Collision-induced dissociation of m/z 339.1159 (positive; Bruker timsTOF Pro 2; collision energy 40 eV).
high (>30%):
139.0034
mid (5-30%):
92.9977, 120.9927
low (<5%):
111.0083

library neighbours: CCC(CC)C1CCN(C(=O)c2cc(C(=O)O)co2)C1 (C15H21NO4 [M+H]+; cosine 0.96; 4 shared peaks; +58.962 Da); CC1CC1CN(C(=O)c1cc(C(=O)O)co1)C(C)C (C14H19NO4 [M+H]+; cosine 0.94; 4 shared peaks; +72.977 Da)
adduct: [M+H]+
formula: C16H16F2N2O4
groups: carboxylic acid; amide; tertiary amine; benzene ring; furan; aryl fluoride
name: 5-{[2-(2,6-difluorophenyl)-2-(dimethylamino)ethyl]carbamoyl}furan-3-carboxylic acid
smiles: CN(C)C(CNC(=O)c1cc(C(=O)O)co1)c1c(F)cccc1F
